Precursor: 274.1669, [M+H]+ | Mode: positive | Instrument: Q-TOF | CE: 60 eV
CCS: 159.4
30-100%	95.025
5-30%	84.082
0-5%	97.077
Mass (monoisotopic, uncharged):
273.1590
Candidate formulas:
C11H20FN5O2 (-1.8 ppm), C14H19N5O (+2.4 ppm), C12H24N3O2P (-3.6 ppm); 10 CHNOPSFCl formulas within 10 ppm
Anyone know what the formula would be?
C14H19N5O
Translate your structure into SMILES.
N1(C(=O)c2cc[nH]n2)CCCC(n2nc(C)cc2C)C1
